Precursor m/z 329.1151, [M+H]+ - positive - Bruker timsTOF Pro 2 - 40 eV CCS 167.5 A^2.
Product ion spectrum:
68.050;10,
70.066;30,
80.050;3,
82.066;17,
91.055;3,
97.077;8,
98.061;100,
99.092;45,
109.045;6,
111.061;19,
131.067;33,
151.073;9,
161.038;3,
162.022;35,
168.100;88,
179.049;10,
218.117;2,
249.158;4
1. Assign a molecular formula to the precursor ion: C12H20F3N2O3S+
2. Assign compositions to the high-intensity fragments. 168.100 C7H13F3N+; 162.022 C5H8NO3S+; 131.067 C7H9F2+; 98.061 C5H8NO+; 70.066 C4H8N+
3. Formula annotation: C12H19F3N2O3S
4. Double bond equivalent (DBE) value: 3
5. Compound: 2-methyl-1,1-dioxo-N-[1-(trifluoromethyl)cyclohexyl]-1lambda6,2-thiazolidine-5-carboxamide
6. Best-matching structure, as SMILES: CN1CCC(C(=O)NC2(C(F)(F)F)CCCCC2)S1(=O)=O
